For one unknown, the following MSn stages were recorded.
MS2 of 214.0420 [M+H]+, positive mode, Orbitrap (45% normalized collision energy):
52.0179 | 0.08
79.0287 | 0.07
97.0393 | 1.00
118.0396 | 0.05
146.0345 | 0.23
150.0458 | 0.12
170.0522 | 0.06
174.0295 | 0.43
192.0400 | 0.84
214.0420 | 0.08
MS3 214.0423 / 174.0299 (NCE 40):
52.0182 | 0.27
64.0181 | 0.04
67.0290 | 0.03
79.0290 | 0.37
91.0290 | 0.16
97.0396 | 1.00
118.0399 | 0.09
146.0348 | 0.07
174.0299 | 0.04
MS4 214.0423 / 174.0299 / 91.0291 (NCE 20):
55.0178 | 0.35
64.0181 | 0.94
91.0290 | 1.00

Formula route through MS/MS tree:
C8H6F2N3O2+, minus F2H2 gives C8H4N3O2+
{"formula": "C8H5F2N3O2", "smiles": "O=C(O)c1c(C(F)F)nc2cnccn12"}
